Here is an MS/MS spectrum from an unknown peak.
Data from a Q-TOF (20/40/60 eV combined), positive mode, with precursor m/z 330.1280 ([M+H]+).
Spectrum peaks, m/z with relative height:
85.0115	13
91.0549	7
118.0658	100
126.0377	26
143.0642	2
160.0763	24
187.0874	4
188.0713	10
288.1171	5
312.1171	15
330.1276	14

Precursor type [M+H]+; M(neutral) = 330.1280 - 1.0073 = 329.1207 Da.
There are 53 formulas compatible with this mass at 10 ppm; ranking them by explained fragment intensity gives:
C14H20FN3O3S -0.7 ppm, 100%
C17H19N3O2S +2.8 ppm, 100%
C10H16FN9OS +7.5 ppm, 100%
C12H20ClN7S +5.4 ppm, 93%
Tied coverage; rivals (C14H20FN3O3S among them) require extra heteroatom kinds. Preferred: C17H19N3O2S, +2.8 ppm, RDBE 10.
Fragment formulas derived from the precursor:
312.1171 C17H18N3OS+, loss of water (H2O)
188.0713 C11H10NO2+, loss of C6H10N2S
160.0763 C10H10NO+, loss of C7H10N2OS
126.0377 C6H8NS+, loss of C11H12N2O2
118.0658 C8H8N+, loss of C9H12N2O2S
Proposed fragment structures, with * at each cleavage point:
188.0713 *C(=O)C1Cc2ccccc2N1C(C)=O
160.0763 *C1Cc2ccccc2N1C(C)=O
126.0377 *Cc1nc(C)sc1C
118.0658 *C1Cc2ccccc2N1*
The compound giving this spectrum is (2S)-1-acetyl-N-[(2,5-dimethyl-1,3-thiazol-4-yl)methyl]-2,3-dihydro-1H-indole-2-carboxamide, C17H19N3O2S, SMILES CC(=O)N1c2ccccc2CC1C(=O)NCc1nc(C)sc1C.
